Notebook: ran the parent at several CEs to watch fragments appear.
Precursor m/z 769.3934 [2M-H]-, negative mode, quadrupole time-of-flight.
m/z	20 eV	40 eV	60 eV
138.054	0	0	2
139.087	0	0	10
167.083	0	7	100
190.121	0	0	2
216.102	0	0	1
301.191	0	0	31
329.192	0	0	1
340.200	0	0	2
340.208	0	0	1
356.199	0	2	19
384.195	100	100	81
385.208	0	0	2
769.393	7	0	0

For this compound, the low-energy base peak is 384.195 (C21H26N3O4-) and the high-energy base peak is 167.083 (C8H11N2O2-).
Give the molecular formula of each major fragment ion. 384.195 C21H26N3O4-, 356.199 C20H26N3O3-, 301.191 C18H25N2O2-, 167.083 C8H11N2O2-
What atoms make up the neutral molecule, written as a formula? C21H27N3O4
What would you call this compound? 1-[4-(3-hydroxy-1,2-oxazol-5-yl)piperidin-1-yl]-2-(4-hydroxypiperidin-1-yl)-2-phenylethan-1-one
Compound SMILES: O=C(C(c1ccccc1)N1CCC(O)CC1)N1CCC(c2cc(O)no2)CC1
